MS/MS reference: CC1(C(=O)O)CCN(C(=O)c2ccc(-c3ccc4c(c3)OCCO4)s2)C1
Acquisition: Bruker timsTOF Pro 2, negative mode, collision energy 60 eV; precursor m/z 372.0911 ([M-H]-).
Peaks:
s [> 30 %]: 129.0347 / 189.0010 [C10H5O2S-] / 217.0322 [C12H9O2S-] | m [5–30 %]: 101.0377 [C8H5-] / 133.0126 / 161.0061 [C9H5OS-] | w [≤ 5 %]: 103.0188 [C7H3O-] / 122.9896 [C6H3OS-] / 187.0224 [C11H7OS-]
CCS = 214.2
